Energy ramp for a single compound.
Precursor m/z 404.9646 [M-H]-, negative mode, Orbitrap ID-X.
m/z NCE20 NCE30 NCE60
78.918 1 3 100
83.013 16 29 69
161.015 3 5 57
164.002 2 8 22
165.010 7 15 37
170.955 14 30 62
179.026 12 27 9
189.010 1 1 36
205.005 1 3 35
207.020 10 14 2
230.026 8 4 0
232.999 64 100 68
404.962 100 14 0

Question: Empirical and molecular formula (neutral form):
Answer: C17H12BrClN2O3
Question: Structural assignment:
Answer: CC(=O)C1=C(O)C(=O)N(c2ccc(Br)cn2)C1c1ccc(Cl)cc1
